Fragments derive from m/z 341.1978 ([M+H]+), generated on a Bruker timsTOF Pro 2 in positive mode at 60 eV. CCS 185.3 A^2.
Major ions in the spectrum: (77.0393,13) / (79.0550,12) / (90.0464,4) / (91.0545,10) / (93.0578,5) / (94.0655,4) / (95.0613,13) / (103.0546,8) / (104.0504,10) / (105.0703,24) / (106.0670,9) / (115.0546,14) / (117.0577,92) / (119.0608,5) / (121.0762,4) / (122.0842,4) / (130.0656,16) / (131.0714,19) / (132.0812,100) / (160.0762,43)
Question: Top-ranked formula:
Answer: C19H24N4O2
Question: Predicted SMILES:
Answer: Cc1nc(C2CC2)ccc1C(=O)NCC1CCOC1c1cnn(C)c1
